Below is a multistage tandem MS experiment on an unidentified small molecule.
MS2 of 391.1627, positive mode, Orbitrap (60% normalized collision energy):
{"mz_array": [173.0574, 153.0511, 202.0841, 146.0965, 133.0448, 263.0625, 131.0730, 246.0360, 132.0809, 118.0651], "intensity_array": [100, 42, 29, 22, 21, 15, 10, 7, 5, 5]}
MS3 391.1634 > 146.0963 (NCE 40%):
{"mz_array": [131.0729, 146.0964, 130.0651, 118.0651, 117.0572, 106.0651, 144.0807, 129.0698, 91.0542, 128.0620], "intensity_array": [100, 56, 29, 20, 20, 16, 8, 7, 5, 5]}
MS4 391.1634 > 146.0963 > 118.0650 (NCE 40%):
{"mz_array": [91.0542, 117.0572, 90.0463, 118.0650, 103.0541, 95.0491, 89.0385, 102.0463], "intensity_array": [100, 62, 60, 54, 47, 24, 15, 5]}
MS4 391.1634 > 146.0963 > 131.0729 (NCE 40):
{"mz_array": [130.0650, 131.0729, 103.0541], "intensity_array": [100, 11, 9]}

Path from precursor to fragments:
C21H22F3N2O2+ -(C11H10F3NO2)-> C10H12N+ -(C2H4)-> C8H8N+
C21H22F3N2O2+ -(C11H10F3NO2)-> C10H12N+ -(CH3)-> C9H9N+
Ionized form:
[M+H]+
Neutral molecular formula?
C21H21F3N2O2
Give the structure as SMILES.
O=C1Nc2ccccc2C2(CCN(CCc3ccc(C(F)(F)F)cc3)CC2)O1
